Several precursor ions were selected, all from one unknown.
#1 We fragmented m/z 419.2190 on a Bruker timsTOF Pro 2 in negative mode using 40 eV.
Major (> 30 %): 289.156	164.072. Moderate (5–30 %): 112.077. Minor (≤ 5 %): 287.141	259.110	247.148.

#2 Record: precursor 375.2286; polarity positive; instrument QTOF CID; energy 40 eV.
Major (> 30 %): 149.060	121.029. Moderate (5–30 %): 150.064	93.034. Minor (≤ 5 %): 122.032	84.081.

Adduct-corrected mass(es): 374.2208 from 419.2190 as [M+HCOO]-; 374.2213 from 375.2286 as [M+H]+.
- Neutral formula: C21H30N2O4
- Key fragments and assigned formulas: from the [M+H]+ precursor, 149.060 C9H9O2+, 121.029 C7H5O2+, 93.034 C6H5O+
- Translate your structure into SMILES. CCOc1ccc(C(=O)N2CCC(NC(=O)CC3(O)CCCC3)CC2)cc1
- Which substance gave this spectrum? N-[1-(4-ethoxybenzoyl)piperidin-4-yl]-2-(1-hydroxycyclopentyl)acetamide
